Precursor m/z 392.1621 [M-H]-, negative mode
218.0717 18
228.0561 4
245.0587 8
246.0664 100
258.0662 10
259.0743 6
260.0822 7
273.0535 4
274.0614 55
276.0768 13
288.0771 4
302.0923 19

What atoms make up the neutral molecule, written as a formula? C22H23N3O4
Fragment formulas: 302.0923 C18H12N3O2-; 274.0614 C16H8N3O2-; 246.0664 C15H8N3O-
Groups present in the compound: methoxy; aniline nitrogen; benzene ring; pyrimidine; alkyne
Structure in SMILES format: C#Cc1cccc(Nc2ncnc3cc(OCCOC)c(OCCOC)cc23)c1
Proposed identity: Erlotinib
Which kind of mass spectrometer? Orbitrap ID-X
Which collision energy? NCE 60%
